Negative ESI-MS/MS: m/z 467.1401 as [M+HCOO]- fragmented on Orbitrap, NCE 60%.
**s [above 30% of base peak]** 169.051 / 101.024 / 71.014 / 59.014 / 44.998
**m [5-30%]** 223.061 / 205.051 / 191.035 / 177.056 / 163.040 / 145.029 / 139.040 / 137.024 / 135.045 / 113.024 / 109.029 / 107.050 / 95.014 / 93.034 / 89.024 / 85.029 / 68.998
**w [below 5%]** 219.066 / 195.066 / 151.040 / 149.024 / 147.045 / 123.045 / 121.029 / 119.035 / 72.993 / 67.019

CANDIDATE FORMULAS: C13H24FN8O3PS (+1.2 ppm), C17H26O12 (-1.3 ppm), C15H26ClF3N2O6 (-3.0 ppm), C29H23ClO (-4.4 ppm); 105 CHNOPSFCl formulas within 5 ppm
FORMULA: C17H26O12
FRAGMENTS: 169.051 C8H9O4-; 163.040 C9H7O3-; 101.024 C4H5O3-; 89.024 C3H5O3-; 71.014 C3H3O2-; 68.998 C3HO2-; 59.014 C2H3O2-; 44.998 CHO2-
NP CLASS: Terpenoids / Monoterpenoids / Iridoids monoterpenoids
GROUPS: ester; alcohol; methoxy; glycoside
NAME: Lamiide
SMILES: COC(=O)C1=COC(OC2OC(CO)C(O)C(O)C2O)C2C1(O)CC(O)C2(C)O
REPORTED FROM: Phyla dulcis, Phlomis linearis, Phlomis aurea and 17 more
